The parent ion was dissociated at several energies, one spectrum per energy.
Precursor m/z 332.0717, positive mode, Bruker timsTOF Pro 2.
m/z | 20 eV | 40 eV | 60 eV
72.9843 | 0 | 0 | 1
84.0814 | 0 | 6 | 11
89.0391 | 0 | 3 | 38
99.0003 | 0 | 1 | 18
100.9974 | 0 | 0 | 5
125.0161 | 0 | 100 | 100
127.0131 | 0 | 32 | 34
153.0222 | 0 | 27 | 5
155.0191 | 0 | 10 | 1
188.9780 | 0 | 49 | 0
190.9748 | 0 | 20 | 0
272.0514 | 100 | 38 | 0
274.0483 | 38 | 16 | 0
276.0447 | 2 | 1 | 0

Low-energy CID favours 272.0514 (C12H15ClNO2S+), whereas high-energy CID favours 125.0161 (C7H6Cl+).
ADDUCT: [M+H]+
FORMULA: C14H18ClNO4S
SMILES: Cc1ccc(Cl)c(S(=O)(=O)N2CCCCC2CC(=O)O)c1
